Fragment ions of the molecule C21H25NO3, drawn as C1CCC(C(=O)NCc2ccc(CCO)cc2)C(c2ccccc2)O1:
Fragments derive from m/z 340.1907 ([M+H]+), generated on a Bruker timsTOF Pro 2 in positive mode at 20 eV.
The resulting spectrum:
HIGH (above 30% of base peak): m/z 145.1021 [C11H13+] 135.0811 [C9H11O+]
MID (5-30%): m/z 340.1924 [C21H26NO3+] 279.1748 261.1648 163.1126 [C11H15O+] 117.0705 [C9H9+] 105.0707 [C8H9+] 91.0552 [C7H7+]
LOW (below 5%): m/z 240.1399 [C16H18NO+] 189.0919 [C12H13O2+] 175.1133 [C12H15O+]
Ion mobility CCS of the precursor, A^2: 188.7
